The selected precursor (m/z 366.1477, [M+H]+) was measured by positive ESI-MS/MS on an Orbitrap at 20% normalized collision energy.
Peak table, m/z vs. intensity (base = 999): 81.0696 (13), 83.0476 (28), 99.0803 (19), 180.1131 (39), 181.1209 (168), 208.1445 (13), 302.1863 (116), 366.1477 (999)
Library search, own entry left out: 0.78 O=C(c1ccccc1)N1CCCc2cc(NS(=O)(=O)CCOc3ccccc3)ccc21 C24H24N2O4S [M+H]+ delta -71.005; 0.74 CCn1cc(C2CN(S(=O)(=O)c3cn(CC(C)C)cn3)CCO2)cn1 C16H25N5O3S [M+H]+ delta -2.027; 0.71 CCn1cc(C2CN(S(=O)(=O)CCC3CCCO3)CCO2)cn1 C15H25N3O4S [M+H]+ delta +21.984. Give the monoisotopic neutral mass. 365.1409. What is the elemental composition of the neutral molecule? C17H23N3O4S. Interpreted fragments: 181.1209 C9H15N3O+; 180.1131 C9H14N3O+. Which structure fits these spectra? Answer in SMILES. O=S(=O)(CCOc1ccccc1)Nc1cnn(CC2CCCCO2)c1.
